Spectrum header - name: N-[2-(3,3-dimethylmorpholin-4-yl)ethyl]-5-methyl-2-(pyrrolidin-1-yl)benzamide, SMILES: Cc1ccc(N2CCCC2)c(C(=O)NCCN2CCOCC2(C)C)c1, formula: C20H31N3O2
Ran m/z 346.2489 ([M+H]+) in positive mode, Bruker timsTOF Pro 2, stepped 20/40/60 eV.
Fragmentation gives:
[128.062:65|143.085:43|144.083:21|153.070:24|154.066:147|155.073:269|168.081:30|170.097:643|188.108:845|231.150:260|346.249:1000]
